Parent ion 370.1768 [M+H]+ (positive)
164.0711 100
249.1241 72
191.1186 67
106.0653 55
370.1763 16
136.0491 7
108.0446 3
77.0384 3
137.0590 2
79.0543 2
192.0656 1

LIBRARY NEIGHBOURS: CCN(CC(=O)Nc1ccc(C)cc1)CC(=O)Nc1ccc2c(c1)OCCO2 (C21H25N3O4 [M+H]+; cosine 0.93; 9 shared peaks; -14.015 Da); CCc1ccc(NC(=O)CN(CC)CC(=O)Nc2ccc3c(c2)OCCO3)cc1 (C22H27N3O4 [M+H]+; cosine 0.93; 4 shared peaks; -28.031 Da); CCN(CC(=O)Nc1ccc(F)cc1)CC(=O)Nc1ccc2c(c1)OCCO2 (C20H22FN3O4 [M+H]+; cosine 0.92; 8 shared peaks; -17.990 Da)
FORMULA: C20H23N3O4
FRAGMENTS: 249.1241 C13H17N2O3+, 191.1186 C11H15N2O+, 164.0711 C9H10NO2+, 136.0491 C6H6N3O+, 106.0653 C7H8N+
DIAGNOSTIC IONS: 77.0384 = phenyl
SMILES: CCN(CC(=O)Nc1ccccc1)CC(=O)Nc1ccc2c(c1)OCCO2
INSTRUMENT: Bruker timsTOF Pro 2
COLLISION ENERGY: stepped 20/40/60 eV
CCS: 194.9
